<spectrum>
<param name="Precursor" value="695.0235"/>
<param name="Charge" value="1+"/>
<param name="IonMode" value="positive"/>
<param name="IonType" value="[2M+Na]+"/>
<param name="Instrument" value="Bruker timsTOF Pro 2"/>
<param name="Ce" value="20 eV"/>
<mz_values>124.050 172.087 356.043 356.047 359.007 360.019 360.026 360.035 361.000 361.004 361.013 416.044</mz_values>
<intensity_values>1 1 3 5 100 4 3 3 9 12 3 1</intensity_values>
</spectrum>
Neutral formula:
C11H13ClN2O6S
Deduce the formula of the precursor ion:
C22H26Cl2N4NaO12S2+
